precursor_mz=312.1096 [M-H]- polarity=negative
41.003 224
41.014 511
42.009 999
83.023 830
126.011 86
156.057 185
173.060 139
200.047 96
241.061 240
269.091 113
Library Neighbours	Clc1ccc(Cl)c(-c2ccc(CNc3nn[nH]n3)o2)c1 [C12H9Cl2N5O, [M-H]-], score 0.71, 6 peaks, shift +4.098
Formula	C15H15N5O3
Fragments	173.060 C11H9O2-; 83.023 CHN5-; 41.003 C2HO-
Smiles	CCOC(=O)c1ccc(-c2ccc(CNc3nn[nH]n3)o2)cc1
Instrument	Orbitrap ID-X
Collision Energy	NCE 60%
